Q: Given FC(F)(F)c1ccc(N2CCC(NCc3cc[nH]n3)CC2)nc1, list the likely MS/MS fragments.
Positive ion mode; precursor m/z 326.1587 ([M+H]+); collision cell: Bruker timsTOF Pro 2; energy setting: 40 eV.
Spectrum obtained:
81.045 62 C4H5N2+
146.022 44 C6H3F3N+
175.048 999 C7H6F3N2+
201.064 178 C9H8F3N2+
229.095 198 C11H12F3N2+
